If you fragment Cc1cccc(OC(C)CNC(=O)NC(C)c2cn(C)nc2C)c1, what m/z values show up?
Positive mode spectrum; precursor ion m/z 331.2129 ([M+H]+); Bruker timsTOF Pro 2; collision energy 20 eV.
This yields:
{97.0762, 424} C5H9N2+ / {101.0711, 94} C4H9N2O+ / {123.0921, 1000} C7H11N2+ / {166.0980, 67} C8H12N3O+ / {166.1230, 51} C10H16NO+ / {235.1442, 44} C13H19N2O2+ / {331.2127, 113} C18H27N4O2+
Ion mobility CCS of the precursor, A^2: 177.7
